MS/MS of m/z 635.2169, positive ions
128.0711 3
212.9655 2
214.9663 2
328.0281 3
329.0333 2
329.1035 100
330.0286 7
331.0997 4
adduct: [2M+Na]+
formula: C16H19ClN2O2
fragments: 128.0711 C6H10NO2+
groups: amide; benzene ring; pyrrolidine; aryl chloride
smiles: c1cccc(Cl)c1C1CCCN1C(=O)C1CN(C(C)=O)C1
instrument: Bruker timsTOF Pro 2
collision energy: 40 eV
ccs: 240.5
